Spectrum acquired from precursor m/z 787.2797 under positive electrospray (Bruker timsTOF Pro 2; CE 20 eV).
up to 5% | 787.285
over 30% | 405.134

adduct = [2M+Na]+
neutral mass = 382.1441
formula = C20H19FN4O3
